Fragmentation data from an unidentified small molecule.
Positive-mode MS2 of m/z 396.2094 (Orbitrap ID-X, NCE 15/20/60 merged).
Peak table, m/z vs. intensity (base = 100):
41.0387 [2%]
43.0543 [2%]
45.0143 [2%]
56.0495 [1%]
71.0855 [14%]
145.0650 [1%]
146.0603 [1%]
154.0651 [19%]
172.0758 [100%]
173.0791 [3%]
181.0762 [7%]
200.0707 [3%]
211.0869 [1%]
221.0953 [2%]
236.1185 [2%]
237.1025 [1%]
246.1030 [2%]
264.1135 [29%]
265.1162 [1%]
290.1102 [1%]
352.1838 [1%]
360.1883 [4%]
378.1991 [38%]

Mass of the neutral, [M+H-H2O]+ basis: 396.2094 + 17.0033 = 413.2127 Da
Allowing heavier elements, C21H28BN3O5 fits at +1.2 ppm (RDBE 10).
Fragment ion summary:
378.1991 C21H25BN3O3+, loss of water (H2O)
264.1135 C16H14N3O+, loss of C5H13BO3
181.0762 C12H9N2+, loss of C9H18BNO4
154.0651 C11H8N+, loss of C10H19BN2O4
71.0855 C5H11+, loss of C16H16BN3O4
Annotated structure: Delanzomib (C21H28BN3O5), CC(C)CC(NC(=O)C(NC(=O)c1cccc(-c2ccccc2)n1)C(C)O)B(O)O
Compound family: Carboxylic acids and derivatives / Amino acids, peptides, and analogues
